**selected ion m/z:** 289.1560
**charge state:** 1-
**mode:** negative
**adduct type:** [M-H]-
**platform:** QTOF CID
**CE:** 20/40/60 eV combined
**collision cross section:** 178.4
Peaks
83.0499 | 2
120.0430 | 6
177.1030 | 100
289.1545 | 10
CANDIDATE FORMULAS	C16H22N2O3 (+0.8 ppm), C9H22N8OS (-1.6 ppm), C11H22F4N2O2 (+5.3 ppm); 14 CHNOPSFCl formulas within 10 ppm
FORMULA	C16H22N2O3
FRAGMENTS	177.1030 C10H13N2O-, 120.0430 C7H6NO-
RDBE	7
SMILES	O=C(N1CCN(c2cccc(O)c2)CC1)C1(O)CCCC1
